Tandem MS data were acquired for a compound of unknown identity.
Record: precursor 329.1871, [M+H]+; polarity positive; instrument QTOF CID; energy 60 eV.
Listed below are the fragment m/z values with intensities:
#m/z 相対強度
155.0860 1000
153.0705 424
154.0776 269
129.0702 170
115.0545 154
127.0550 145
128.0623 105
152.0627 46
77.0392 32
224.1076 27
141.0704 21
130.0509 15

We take [M+H]+, so the intact neutral weighs 329.1871 - 1.0073 = 328.1798 Da.
Accurate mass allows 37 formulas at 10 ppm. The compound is C19H24N2O3 (+3.4 ppm, 9 rings plus double bonds).
Taking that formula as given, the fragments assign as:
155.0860 C12H11+, loss of C7H14N2O3
154.0776 C12H10+, loss of C7H15N2O3
153.0705 C12H9+, loss of C7H16N2O3
152.0627 C12H8+, loss of C7H17N2O3
129.0702 C10H9+, loss of C9H16N2O3
128.0623 C10H8+, loss of C9H17N2O3
127.0550 C10H7+, loss of C9H18N2O3
77.0392 C6H5+, loss of C13H20N2O3; phenyl
Structural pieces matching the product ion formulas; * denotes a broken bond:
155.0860 *C(C)c1ccc2ccccc2c1
154.0776 *C(C)c1ccc2ccccc2c1
153.0705 *C(C)c1ccc2ccccc2c1
129.0702 *c1ccc2ccccc2c1
Conclusion: 2-{N-[2-(dimethylamino)ethyl]-2-(naphthalen-2-yl)propanamido}acetic acid, C19H24N2O3, CC(C(=O)N(CCN(C)C)CC(=O)O)c1ccc2ccccc2c1.
